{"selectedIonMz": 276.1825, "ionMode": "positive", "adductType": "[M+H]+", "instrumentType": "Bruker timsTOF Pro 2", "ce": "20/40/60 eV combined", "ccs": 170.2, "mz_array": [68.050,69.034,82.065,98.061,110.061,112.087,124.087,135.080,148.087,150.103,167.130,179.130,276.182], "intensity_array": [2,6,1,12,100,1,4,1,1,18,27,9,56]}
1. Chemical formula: C14H21N5O
2. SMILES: CCc1nc2n(n1)CC(NCc1nc(C)c(C)o1)CC2
